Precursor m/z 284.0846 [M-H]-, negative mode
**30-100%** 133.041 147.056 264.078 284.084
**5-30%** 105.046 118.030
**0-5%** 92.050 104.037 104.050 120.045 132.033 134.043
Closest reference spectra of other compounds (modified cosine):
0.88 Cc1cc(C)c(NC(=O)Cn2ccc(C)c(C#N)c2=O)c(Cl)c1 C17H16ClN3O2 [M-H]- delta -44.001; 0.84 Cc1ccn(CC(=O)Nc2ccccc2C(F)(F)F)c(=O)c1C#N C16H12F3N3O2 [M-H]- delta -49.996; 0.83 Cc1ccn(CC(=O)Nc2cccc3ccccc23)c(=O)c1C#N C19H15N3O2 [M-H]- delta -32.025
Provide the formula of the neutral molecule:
C15H12FN3O2
So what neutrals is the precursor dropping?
FH (hydrogen fluoride) to 264.078
Compound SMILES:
Cc1ccn(CC(=O)Nc2ccccc2F)c(=O)c1C#N
Any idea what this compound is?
2-(3-cyano-4-methyl-2-oxo-1,2-dihydropyridin-1-yl)-N-(2-fluorophenyl)acetamide
Which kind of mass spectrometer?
Bruker timsTOF Pro 2
Collision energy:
20/40/60 eV combined
Collision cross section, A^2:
166.8
